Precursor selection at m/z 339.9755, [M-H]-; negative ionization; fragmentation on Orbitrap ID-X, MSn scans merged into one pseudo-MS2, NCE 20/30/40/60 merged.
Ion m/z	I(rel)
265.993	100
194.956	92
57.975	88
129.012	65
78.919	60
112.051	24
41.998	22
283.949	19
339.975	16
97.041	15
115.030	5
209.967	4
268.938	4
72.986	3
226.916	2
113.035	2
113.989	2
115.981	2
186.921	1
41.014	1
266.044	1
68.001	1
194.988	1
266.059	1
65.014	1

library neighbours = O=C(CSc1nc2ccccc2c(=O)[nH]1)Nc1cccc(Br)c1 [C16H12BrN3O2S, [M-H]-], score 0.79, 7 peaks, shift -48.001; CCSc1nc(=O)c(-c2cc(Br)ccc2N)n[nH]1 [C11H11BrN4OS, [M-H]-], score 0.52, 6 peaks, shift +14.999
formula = C12H12BrN3O2S
fragments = 129.012 C4H5N2OS-; 78.919 Br-; 57.975 CNS-
smiles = c1(SCC(=O)Nc2cccc(Br)c2)nnc(CC)o1
